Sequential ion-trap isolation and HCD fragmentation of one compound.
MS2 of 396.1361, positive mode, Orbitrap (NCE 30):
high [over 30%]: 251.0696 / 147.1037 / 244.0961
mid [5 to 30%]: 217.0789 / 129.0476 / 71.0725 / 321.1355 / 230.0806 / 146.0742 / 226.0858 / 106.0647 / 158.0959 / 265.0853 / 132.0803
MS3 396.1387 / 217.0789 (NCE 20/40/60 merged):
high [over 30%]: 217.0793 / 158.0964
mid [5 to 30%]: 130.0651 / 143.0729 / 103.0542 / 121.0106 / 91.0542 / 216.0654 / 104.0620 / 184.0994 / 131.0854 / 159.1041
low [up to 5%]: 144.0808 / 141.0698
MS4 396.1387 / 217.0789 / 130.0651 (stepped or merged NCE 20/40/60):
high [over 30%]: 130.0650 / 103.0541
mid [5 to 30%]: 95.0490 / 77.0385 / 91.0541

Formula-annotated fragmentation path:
C21H22N3O3S+, minus C9H9NO3 gives C12H13N2S+
Adduct	[M+H]+
Formula	C21H21N3O3S
Smiles	CCC(CC(c1ccccc1)c1c(O)c2ccccc2oc1=O)=NNC(N)=S
